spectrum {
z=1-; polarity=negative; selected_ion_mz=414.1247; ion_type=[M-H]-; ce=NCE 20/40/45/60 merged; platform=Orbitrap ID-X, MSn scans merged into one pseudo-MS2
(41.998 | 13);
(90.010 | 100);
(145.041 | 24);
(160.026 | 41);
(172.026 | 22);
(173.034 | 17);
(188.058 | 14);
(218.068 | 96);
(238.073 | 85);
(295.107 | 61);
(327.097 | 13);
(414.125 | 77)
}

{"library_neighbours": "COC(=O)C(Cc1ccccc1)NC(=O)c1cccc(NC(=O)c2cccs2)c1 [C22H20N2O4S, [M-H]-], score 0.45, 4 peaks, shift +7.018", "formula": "C19H21N5O4S", "fragments": "238.073 C12H8N5O-, 218.068 C9H8N5O2-, 90.010 C4N3-", "smiles": "N#Cc1c(N2CCOCC2)n[nH]c1NC(=O)c1ccc(S(=O)(=O)CC2CC2)cc1"}
